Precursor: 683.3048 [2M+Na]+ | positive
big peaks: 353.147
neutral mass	330.1580
formula	C18H22N2O4
instrument	Bruker timsTOF Pro 2
collision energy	20 eV
ccs	254.9
